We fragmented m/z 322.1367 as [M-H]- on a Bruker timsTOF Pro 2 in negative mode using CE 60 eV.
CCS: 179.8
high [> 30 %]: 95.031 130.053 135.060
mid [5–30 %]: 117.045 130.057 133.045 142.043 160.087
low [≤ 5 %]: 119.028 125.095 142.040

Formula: C19H18FN3O
Smiles: CN(Cc1nc2ccccc2[nH]1)C(=O)C1(c2ccc(F)cc2)CC1
